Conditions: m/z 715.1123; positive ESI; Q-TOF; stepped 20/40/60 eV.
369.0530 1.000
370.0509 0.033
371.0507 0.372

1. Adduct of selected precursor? [2M+Na]+
2. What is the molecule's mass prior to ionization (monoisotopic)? 346.0633
3. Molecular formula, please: C16H12ClFN4O2
